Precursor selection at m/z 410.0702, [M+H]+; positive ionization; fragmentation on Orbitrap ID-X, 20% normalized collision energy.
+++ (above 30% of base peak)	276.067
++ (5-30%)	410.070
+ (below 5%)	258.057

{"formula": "C21H13ClFN3O3", "rdbe": "16", "smiles": "O=C(Cn1cccc(-c2nc(-c3ccccc3Cl)no2)c1=O)c1ccc(F)cc1"}
